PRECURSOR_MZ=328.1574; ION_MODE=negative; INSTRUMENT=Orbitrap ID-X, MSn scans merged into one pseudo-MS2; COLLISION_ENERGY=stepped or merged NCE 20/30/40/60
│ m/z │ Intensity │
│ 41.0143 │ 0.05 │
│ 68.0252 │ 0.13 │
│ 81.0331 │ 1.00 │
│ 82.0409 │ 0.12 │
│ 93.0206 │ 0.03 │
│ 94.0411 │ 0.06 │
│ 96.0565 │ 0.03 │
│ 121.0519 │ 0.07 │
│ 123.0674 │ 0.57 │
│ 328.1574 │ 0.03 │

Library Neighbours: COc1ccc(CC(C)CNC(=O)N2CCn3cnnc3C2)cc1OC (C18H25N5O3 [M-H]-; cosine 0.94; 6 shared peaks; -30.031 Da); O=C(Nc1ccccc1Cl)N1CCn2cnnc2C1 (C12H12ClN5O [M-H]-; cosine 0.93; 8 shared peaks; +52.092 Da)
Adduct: [M-H]-
Formula: C17H20FN5O
Precursor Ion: C17H19FN5O-
Smiles: O=C(NCC1(Cc2ccc(F)cc2)CC1)N1CCn2ncnc2C1
